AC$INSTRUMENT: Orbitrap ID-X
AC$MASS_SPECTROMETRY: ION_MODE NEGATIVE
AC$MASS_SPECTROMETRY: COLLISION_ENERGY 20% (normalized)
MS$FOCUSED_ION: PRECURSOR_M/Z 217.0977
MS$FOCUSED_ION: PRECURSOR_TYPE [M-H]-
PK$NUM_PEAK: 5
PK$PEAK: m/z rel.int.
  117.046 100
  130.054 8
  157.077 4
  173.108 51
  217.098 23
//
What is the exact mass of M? 218.1055
Which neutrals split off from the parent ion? CO2 (carbon dioxide) to 173.108
Formula: C12H14N2O2
Number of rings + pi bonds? 7
Detected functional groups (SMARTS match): carboxylic acid; benzene ring; imidazole
Identify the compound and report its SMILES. CC(C)C(C(=O)O)n1cnc2ccccc21
